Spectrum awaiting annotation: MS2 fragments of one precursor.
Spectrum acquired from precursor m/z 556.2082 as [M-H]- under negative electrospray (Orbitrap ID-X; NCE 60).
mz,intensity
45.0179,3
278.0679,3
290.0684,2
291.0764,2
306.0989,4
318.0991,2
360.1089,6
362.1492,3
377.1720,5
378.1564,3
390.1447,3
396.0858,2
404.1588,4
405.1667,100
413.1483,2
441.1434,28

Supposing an [M-H]- ion, M works out to 556.2082 + 1.0073 = 557.2155 Da.
Searched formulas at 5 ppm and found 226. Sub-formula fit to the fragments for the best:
C23H35N5O9S -0.1 ppm, 95%
C26H32ClN7O5 +0.2 ppm, 97%
C25H32N7O6P +0.6 ppm, 97%
C22H41FN3O6PS2 -0.7 ppm, 92%
Explained-intensity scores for C26H32ClN7O5 and C25H32N7O6P are indistinguishable; the molecular formula is C26H32ClN7O5 (+0.2 ppm, RDBE 14).
Here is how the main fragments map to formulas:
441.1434 C21H22ClN6O3-, loss of C5H9NO2
378.1564 C20H20N5O3-, loss of C6H11ClN2O2
306.0989 C16H12N5O2-, loss of C10H19ClN2O3
It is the C26H32ClN7O5 compound drawn as CNC(=O)COc1cc2cc(Nc3nc(N4CCC(C(=O)N(C)C)CC4)ncc3Cl)cc(OC)c2n(C)c1=O.
